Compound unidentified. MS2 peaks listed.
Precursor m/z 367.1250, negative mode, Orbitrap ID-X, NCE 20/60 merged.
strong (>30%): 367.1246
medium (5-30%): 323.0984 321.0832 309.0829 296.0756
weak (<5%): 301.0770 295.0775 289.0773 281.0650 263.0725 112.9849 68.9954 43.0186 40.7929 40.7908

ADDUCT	[M-H]-
FORMULA	C21H18F2N2O2
GROUPS	phenol; aniline nitrogen; benzene ring; pyridine; morpholine; aryl fluoride
SMILES	Oc1c(F)cc(-c2cnccc2-c2ccc(N3CCOCC3)cc2)cc1F
